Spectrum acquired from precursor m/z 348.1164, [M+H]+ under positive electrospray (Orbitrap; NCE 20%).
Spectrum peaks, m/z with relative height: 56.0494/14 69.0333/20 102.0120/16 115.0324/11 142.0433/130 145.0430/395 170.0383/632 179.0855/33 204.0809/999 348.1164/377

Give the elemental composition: C20H17N3OS. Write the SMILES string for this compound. CCC1SC(NN=Cc2c3ccccc3cc3ccccc23)=NC1=O.
